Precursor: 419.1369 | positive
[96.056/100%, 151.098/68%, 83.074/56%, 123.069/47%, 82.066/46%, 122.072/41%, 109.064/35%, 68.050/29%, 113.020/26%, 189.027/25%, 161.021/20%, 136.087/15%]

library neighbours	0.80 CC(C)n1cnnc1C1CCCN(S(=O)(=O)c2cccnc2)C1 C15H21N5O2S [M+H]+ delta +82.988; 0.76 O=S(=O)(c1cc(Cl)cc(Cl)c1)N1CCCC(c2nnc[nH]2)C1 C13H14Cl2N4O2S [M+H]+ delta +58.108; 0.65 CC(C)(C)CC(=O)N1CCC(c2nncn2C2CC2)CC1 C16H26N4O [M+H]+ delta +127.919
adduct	[M+H]+
neutral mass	418.1286
candidate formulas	C13H24ClF5N2O5 (+0.6 ppm), C17H21F3N4O3S (+2.3 ppm), C22H24ClFN2OS (+3.4 ppm), C24H22ClF3O (-3.6 ppm), C18H23FO10 (+5.0 ppm); 205 CHNOPSFCl formulas within 10 ppm
formula	C17H21F3N4O3S
smiles	CC(C)n1cnnc1C1CCCN(S(=O)(=O)c2ccc(OC(F)F)c(F)c2)C1
name	1-[4-(difluoromethoxy)-3-fluorobenzenesulfonyl]-3-[4-(propan-2-yl)-4H-1,2,4-triazol-3-yl]piperidine
instrument	Bruker timsTOF Pro 2
collision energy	60 eV
ccs	194.9
